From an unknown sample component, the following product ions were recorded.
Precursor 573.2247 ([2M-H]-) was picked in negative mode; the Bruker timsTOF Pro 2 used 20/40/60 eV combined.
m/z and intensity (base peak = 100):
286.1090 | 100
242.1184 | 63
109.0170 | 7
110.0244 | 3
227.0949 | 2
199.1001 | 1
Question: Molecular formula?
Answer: C16H17NO4
Question: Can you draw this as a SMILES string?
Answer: Cc1cccc(C(C)(C)NC(=O)c2cc(C(=O)O)co2)c1
